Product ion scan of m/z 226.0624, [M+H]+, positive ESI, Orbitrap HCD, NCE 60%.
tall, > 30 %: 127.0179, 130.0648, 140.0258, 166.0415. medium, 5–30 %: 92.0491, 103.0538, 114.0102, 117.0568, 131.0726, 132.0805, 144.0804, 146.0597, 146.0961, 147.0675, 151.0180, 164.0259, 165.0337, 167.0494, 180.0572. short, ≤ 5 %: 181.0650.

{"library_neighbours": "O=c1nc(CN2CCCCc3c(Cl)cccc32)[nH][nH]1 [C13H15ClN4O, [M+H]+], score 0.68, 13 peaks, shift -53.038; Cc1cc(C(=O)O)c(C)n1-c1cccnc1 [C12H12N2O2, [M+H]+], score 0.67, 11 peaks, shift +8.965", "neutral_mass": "225.0557", "candidate_formulas": "C6H13Cl2N5 (+1.4 ppm), C10H12NO3P (-1.6 ppm), C7H10F3N3S (+1.6 ppm), C11H12ClNO2 (-2.4 ppm), C6H9F2N3O4 (-4.4 ppm); 6 CHNOPSFCl formulas within 5 ppm", "formula": "C11H12ClNO2", "precursor_ion": "C11H13ClNO2+", "smiles": "c1cncc(Cl)c1C1C(C(=O)O)C1(C)C"}
